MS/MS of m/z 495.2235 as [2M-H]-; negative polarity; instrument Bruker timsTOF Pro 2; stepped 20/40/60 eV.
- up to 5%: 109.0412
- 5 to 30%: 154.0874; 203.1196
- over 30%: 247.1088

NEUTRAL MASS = 248.1161
FORMULA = C13H16N2O3
FRAGMENTS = 247.1088 C13H15N2O3-, 203.1196 C12H15N2O-, 154.0874 C8H12NO2-
SMILES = O=C(O)C1CC12CCN(C(=O)c1ccc[nH]1)CC2
NAME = 6-(1H-pyrrole-2-carbonyl)-6-azaspiro[2.5]octane-1-carboxylic acid
